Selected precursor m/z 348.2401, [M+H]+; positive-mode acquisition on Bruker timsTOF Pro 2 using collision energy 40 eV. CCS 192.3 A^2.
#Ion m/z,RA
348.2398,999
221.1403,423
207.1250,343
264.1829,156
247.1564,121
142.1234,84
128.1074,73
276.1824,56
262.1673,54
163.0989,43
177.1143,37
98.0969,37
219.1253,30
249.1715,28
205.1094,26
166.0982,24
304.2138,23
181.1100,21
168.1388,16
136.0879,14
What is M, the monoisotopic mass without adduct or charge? 347.2321. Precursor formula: C18H30N5O2+. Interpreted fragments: 264.1829 C13H22N5O+, 247.1564 C13H19N4O+, 221.1403 C11H17N4O+, 207.1250 C10H15N4O+, 142.1234 C8H16NO+. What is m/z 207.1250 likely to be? C10H15N4O+. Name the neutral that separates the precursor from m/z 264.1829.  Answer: C5H8O. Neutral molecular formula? C18H29N5O2. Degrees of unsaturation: 7. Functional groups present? tertiary amine, aniline nitrogen, piperazine, morpholine, pyrimidine. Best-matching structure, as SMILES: CC1CN(C2CCOCC2)CCN1c1ccnc(N2CCOCC2)n1.
